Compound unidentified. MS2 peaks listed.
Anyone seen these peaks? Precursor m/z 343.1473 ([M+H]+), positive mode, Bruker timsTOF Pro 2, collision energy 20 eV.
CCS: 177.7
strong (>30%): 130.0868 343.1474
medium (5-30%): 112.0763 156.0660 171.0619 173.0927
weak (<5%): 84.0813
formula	C16H20F2N2O4
smiles	CC(NC(=O)N1CCC(C(=O)O)CC1)c1cccc(OC(F)F)c1
